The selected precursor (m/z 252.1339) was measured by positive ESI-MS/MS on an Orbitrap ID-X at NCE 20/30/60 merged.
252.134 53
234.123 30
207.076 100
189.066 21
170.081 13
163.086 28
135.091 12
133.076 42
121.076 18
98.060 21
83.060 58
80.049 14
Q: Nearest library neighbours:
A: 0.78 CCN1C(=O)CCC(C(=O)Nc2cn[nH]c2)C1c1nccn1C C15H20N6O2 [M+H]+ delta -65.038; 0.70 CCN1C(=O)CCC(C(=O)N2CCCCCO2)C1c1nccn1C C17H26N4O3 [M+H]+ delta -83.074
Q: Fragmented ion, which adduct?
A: [M+H]+
Q: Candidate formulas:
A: C10H19F2N3S (-0.6 ppm), C12H17N3O3 (-1.5 ppm), C7H18ClN7O (+1.9 ppm)
Q: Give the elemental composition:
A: C12H17N3O3
Q: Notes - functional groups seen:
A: carboxylic acid, lactam, imidazole
Q: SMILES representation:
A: CCN1C(=O)CCC(C(=O)O)C1c1nccn1C
